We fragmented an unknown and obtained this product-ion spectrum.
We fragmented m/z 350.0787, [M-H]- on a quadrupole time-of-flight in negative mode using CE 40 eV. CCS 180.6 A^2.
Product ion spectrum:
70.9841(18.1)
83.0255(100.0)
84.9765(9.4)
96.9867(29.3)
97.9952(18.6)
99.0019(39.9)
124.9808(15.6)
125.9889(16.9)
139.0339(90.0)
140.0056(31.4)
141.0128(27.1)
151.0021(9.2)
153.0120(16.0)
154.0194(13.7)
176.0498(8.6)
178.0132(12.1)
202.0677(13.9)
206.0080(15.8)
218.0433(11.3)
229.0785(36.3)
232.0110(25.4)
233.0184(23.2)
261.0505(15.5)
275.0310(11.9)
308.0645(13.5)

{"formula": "C16H15F2N3O2S", "smiles": "CC(=O)Nc1nc(C(=O)N(Cc2ccc(F)cc2F)C2CC2)cs1"}
